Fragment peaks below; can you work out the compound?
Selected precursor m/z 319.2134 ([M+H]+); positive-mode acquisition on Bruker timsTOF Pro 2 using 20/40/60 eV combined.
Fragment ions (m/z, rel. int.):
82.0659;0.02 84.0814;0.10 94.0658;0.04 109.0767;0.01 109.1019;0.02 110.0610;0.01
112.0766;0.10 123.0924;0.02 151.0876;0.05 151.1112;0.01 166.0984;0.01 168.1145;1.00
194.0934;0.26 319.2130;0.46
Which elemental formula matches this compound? C17H26N4O2. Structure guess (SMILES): Cc1noc(C2CCN(C(=O)NCC34CCC(CC3)C4)CC2)n1.
